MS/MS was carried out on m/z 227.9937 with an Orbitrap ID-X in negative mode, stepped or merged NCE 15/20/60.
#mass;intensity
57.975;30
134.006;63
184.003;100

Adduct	[M-H]-
Formula	C9H5F2NO2S
Precursor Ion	C9H4F2NO2S-
Fragments	184.003 C8H4F2NS-; 134.006 C7H4NS-
Groups	carboxylic acid, benzene ring, thiazole
Smiles	OC(=O)C(F)(F)c1nc2ccccc2s1
